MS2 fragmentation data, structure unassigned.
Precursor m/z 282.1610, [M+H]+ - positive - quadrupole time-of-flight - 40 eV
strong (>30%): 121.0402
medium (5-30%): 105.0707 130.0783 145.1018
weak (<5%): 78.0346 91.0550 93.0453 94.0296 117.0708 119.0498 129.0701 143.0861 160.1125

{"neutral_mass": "281.1528", "precursor_ion": "C17H20N3O+", "fragments": "145.1018 C11H13+, 130.0783 C10H10+, 121.0402 C6H5N2O+, 117.0708 C9H9+, 105.0707 C8H9+", "formula": "C17H19N3O", "rdbe": "10", "groups": "urea, benzene ring, pyridine, pyrrolidine", "smiles": "Cc1cccc(C2CCCN2C(=O)Nc2cccnc2)c1", "name": "2-(3-methylphenyl)-N-(pyridin-3-yl)pyrrolidine-1-carboxamide"}
